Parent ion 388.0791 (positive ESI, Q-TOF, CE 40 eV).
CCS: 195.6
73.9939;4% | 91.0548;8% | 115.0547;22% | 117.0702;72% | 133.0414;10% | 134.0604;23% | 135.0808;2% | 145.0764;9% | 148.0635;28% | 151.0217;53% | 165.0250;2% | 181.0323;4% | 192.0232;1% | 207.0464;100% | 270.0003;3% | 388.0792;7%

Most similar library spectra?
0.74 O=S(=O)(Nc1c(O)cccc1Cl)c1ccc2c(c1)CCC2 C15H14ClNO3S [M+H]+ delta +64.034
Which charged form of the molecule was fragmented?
[M+H]+
Which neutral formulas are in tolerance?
C18H17N3O3S2 (+1.8 ppm), C8H21ClF2N5O4PS (+2.5 ppm), C16H14FN7S2 (-4.6 ppm); 170 CHNOPSFCl formulas within 10 ppm
Identify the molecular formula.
C18H17N3O3S2
Which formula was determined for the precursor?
C18H18N3O3S2+
Assigned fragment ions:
151.0217 C8H7OS+, 117.0702 C9H9+, 115.0547 C9H7+
What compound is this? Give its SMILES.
C1Cc2ccc(S(=O)(=O)Nc3nnc(-c4ccc(OC)cc4)s3)cc2C1
